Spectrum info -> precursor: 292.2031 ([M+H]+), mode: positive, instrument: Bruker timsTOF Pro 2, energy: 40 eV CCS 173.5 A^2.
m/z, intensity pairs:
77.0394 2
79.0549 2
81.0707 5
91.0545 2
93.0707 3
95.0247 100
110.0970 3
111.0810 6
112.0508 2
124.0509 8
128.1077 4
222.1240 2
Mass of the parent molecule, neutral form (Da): 291.1947. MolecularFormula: C16H25N3O2. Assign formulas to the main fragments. 124.0509 C5H6N3O+; 111.0810 C7H11O+; 95.0247 C4H3N2O+. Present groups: amide, pyrazole. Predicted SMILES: CCC(CC)n1nccc1C(=O)N1CC2(CCOCC2)C1.
